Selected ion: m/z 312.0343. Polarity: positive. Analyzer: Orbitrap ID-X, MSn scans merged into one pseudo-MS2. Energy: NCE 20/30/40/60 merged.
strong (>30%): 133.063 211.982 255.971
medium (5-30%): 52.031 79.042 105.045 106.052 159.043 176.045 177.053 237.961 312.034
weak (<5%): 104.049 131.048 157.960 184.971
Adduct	[M+H]+
Formula	C12H14BrN3O2
Neutral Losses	C4H8 (butene) to 255.971, C5H8O2 (a Boc group, as isobutene + CO2) to 211.982
Smiles	O=C(Nc1cc2cn[nH]c2cc1Br)OC(C)(C)C
